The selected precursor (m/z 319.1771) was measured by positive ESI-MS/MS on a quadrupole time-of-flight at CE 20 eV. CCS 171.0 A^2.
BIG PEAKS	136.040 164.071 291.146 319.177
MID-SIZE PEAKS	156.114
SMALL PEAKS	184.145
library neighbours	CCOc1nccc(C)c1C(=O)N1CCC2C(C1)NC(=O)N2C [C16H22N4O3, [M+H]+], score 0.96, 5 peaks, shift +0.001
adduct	[M+H]+
candidate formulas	C16H22N4O3 (+2.0 ppm), C14H27N2O4P (-3.2 ppm), C13H26ClF3N2O (+3.9 ppm), C15H26O7 (+6.2 ppm); 23 CHNOPSFCl formulas within 10 ppm
formula	C16H22N4O3
fragments	291.146 C14H19N4O3+, 164.071 C9H10NO2+, 136.040 C7H6NO2+
name	(3aR,7aS)-5-(2-ethoxy-6-methylpyridine-3-carbonyl)-1-methyl-octahydro-1H-imidazo[4,5-c]pyridin-2-one
smiles	CCOc1nc(C)ccc1C(=O)N1CCC2C(C1)NC(=O)N2C
